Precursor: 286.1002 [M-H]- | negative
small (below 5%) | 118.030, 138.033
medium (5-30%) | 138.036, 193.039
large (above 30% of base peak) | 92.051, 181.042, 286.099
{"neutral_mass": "287.1070", "formula": "C15H14FN3O2", "fragments": "181.042 C8H6FN2O2-; 138.036 C7H5FNO-; 118.030 C7H4NO-; 92.051 C6H6N-", "rdbe": "10", "smiles": "N(CCc1ccccn1)C(=O)c1cc(F)cc(C(N)=O)c1", "instrument": "Bruker timsTOF Pro 2", "collision_energy": "20/40/60 eV combined", "ccs": "168.5"}
